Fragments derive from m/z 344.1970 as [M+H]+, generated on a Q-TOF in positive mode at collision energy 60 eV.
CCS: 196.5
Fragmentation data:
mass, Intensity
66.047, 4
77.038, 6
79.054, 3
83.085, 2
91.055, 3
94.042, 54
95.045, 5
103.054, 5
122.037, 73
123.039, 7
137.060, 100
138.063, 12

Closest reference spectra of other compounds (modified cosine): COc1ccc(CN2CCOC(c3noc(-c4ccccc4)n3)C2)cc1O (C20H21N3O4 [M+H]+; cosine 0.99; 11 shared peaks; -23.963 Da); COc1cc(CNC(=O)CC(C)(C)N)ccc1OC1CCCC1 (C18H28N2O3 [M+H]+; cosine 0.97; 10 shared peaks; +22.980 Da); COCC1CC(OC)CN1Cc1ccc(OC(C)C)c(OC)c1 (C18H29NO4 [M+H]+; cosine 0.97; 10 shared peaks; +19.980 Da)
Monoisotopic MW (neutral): 343.1896
Possible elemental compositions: C19H25N3O3 (+0.4 ppm), C12H31ClN5O2P (-1.9 ppm), C15H29F3NO2P (+2.7 ppm), C17H22FN7 (-6.8 ppm); 38 CHNOPSFCl formulas within 10 ppm
Which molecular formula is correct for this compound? C19H25N3O3
Annotate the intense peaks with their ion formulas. 137.060 C8H9O2+; 122.037 C5H4N3O+; 103.054 C8H7+; 94.042 C4H4N3+; 91.055 C7H7+; 79.054 C6H7+; 77.038 C6H5+; 66.047 C5H6+
Diagnostic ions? 91.055 = benzyl/tropylium; 77.038 = phenyl
Please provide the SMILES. COc1cc(CNC(=O)Cn2cc(C)cn2)ccc1OC1CCCC1
Putative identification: N-{[4-(cyclopentyloxy)-3-methoxyphenyl]methyl}-2-(4-methyl-1H-pyrazol-1-yl)acetamide
